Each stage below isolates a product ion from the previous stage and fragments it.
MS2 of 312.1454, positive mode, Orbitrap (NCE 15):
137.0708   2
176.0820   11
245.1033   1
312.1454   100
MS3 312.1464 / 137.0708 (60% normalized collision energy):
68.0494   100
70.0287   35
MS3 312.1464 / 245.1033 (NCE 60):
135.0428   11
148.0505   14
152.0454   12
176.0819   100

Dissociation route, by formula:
C16H18N5O2+, minus C9H9N3O gives C7H9N2O+
How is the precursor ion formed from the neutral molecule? [M+H]+. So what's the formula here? C16H17N5O2. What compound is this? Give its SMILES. O=C(Nc1cnc(CC2CC2)nc1)c1cc(=O)[nH]c(C2CC2)n1.
